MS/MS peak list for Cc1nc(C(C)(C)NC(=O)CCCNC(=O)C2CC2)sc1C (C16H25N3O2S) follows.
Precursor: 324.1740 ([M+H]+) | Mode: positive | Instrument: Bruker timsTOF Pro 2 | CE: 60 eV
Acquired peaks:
154.0689:999[C8H12NS+] 87.0265:410 114.0376:181[C5H8NS+] 126.0375:56 85.0106:48 69.0339:22[C4H5O+] 89.0221:20
